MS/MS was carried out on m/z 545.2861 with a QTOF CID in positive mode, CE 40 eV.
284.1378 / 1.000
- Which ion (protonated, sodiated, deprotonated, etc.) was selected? [2M+Na]+
- Enter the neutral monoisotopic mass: 261.1477
- Identify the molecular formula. C14H19N3O2
